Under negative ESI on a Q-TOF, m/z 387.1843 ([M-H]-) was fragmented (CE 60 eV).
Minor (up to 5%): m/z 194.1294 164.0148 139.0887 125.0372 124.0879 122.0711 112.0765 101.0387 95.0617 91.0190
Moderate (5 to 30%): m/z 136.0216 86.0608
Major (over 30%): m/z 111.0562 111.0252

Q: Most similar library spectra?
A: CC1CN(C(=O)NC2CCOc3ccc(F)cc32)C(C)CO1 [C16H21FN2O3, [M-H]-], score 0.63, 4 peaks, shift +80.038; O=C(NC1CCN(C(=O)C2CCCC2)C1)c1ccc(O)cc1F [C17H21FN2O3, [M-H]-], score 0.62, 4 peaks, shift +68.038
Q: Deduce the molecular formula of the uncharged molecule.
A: C20H25FN4O3
Q: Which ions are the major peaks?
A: 136.0216 C7H3FNO-, 111.0562 C5H7N2O-, 111.0252 C6H4FO-
Q: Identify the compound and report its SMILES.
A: CC(C)c1nc(C2CCN(C(=O)NC3CCOc4ccc(F)cc43)CC2)no1
Q: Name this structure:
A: N-(6-fluoro-3,4-dihydro-2H-1-benzopyran-4-yl)-4-[5-(propan-2-yl)-1,2,4-oxadiazol-3-yl]piperidine-1-carboxamide
